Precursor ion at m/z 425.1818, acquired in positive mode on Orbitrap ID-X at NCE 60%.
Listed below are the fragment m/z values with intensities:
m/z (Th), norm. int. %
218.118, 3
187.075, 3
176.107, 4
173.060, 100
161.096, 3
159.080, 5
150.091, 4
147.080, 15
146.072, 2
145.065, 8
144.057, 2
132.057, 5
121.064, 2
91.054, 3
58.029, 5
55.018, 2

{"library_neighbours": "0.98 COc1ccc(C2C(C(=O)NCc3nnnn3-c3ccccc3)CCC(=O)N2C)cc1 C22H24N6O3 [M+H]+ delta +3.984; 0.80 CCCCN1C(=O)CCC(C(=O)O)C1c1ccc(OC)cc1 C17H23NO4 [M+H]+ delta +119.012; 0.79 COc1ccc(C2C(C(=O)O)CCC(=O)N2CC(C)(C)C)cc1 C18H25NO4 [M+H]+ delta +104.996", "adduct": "[M+H]+", "neutral_mass": "424.1747", "formula": "C22H24N4O5", "fragments": "173.060 C11H9O2+, 159.080 C11H11O+, 147.080 C10H11O+, 145.065 C10H9O+, 58.029 C2H4NO+", "smiles": "COc1ccc(C2C(C(=O)Nc3cccc(C(=O)NC(N)=O)c3)CCC(=O)N2C)cc1"}
